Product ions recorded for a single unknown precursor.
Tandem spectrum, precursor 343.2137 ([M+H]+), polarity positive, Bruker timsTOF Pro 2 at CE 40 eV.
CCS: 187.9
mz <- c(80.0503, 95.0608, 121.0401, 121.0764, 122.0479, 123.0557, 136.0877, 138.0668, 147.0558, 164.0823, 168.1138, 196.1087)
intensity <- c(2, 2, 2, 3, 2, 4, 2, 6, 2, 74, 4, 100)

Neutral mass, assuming [M+H]+: 343.2137 - 1.0073 = 342.2064 Da.
10 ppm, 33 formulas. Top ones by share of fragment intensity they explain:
C16H27FN4O3 -0.9 ppm, 98%
C19H26N4O2 +2.5 ppm, 99%
C16H30N4O2S -7.4 ppm, 98%
Best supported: C19H26N4O2, mass error +2.5 ppm, RDBE 9.
With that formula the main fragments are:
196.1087 C9H14N3O2+, loss of C10H13N
168.1138 C8H14N3O+, loss of C11H13NO
164.0823 C8H10N3O+, loss of C11H17NO
138.0668 C6H8N3O+, loss of C13H19NO
123.0557 C6H7N2O+, loss of C13H20N2O
Substructure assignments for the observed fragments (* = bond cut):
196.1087 *C(=O)Nc1c(C)nn(CCOC)c1C
168.1138 *Nc1c(C)nn(CCOC)c1C
164.0823 *CCn1nc(C)c(NC(*)=O)c1C
138.0668 *C(=O)Nc1c(C)nn(*)c1C
These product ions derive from COCCn1nc(C)c(NC(=O)N2CC(C)C2c2ccccc2)c1C, molecular formula C19H26N4O2.
